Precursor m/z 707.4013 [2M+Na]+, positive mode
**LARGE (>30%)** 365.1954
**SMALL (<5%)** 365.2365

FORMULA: C19H26N4O2
FRAGMENTS: 365.1954 C19H26N4NaO2+
INSTRUMENT: Bruker timsTOF Pro 2
COLLISION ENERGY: 40 eV
CCS: 253.2
